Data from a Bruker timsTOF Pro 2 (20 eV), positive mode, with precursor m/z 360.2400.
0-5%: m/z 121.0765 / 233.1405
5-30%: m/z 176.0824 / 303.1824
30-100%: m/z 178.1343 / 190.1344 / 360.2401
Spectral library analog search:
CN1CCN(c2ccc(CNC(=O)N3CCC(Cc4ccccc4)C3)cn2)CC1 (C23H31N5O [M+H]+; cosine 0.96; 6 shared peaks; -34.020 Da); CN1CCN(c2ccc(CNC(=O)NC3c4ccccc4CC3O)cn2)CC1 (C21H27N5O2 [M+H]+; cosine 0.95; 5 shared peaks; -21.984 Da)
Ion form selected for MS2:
[M+H]+
Neutral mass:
359.2321
Formula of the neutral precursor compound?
C19H29N5O2
What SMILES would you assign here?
CN1CCN(c2ccc(CNC(=O)N3CCC4(CCOC4)C3)cn2)CC1
